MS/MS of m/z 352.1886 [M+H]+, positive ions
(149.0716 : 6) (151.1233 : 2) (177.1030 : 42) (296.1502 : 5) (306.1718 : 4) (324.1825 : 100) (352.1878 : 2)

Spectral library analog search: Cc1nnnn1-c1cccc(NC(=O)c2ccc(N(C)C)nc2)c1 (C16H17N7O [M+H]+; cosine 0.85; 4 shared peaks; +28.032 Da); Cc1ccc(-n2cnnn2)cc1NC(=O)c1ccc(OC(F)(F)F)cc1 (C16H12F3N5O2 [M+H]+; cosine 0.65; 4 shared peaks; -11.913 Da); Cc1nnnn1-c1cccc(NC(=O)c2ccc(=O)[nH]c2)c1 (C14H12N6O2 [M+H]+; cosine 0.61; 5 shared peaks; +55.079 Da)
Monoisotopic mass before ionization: 351.1808
Candidate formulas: C18H21N7O (+1.6 ppm), C18H29N3S2 (+2.9 ppm), C20H30ClNS (+7.3 ppm); 41 CHNOPSFCl formulas within 10 ppm
Q: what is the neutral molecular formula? C18H21N7O
Write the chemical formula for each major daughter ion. 177.1030 C10H13N2O+; 149.0716 C8H9N2O+
Functional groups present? amide, benzene ring, pyridine
Which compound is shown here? 6-(diethylamino)-N-[4-methyl-3-(1H-1,2,3,4-tetrazol-1-yl)phenyl]pyridine-3-carboxamide
2D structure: O=C(Nc1ccc(C)c(-n2cnnn2)c1)c1ccc(N(CC)CC)nc1
Instrument: Bruker timsTOF Pro 2
CE: 20 eV
CCS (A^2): 180.8
